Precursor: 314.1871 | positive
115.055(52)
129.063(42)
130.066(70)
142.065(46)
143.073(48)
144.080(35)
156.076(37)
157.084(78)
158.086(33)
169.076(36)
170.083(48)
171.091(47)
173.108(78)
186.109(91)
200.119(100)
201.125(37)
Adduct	[M+H]+
Candidate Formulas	C18H23N3O2 (+2.5 ppm), C10H28ClN7S (-5.5 ppm), C11H28FN5S2 (+9.0 ppm); 25 CHNOPSFCl formulas within 10 ppm
Formula	C18H23N3O2
Smiles	c1c(N(C)C)nc2ccccc2c1CNC(=O)C1CCCOC1
Instrument	Bruker timsTOF Pro 2
Collision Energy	60 eV
Ccs	177.6
